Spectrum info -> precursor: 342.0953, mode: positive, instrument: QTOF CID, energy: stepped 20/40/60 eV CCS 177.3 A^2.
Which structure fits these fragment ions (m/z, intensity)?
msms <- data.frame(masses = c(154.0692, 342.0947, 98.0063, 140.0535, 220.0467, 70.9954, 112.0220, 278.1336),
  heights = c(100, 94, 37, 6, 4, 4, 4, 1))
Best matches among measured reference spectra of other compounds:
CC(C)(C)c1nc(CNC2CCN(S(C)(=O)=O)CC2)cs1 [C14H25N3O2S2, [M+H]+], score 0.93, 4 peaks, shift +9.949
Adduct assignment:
[M+H]+
Formula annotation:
C14H19N3O3S2
Which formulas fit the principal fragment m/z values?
220.0467 C8H14NO2S2+, 154.0692 C8H12NS+, 140.0535 C7H10NS+, 98.0063 C4H4NS+
Precursor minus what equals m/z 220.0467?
C6H6N2O
List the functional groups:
sulfone; thiazole
Can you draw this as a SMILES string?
CC(C)(C)c1nc(CS(=O)(=O)Cc2noc(C3CC3)n2)cs1
